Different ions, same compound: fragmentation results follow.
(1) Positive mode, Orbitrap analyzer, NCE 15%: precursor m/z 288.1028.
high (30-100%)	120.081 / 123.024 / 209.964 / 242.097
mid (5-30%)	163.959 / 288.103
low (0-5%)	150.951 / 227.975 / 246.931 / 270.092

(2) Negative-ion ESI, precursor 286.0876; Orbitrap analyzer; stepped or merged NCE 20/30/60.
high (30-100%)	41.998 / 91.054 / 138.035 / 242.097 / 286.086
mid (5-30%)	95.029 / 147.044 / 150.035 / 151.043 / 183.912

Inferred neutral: 287.0955 from 288.1028 as [M+H]+, 287.0949 from 286.0876 as [M-H]-
{"formula": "C16H14FNO3", "fragments": "from the [M+H]+ precursor, 270.092 C16H13FNO2+, 242.097 C15H13FNO+, 123.024 C7H4FO+, 120.081 C8H10N+", "name": "2-[(4-fluorophenyl)formamido]-3-phenylpropanoic acid", "smiles": "O=C(NC(Cc1ccccc1)C(=O)O)c1ccc(F)cc1"}
